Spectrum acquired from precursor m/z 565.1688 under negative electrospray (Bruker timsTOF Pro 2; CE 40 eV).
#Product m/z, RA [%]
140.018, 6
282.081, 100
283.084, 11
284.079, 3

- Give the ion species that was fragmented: [2M-H]-
- Mass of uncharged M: 283.0878
- Give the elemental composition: C13H17NO4S
- Key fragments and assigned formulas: 282.081 C13H16NO4S-, 140.018 C6H6NOS-
- Compound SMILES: Cc1ccc(C(=O)NCC2(C(=O)O)CCOCC2)s1
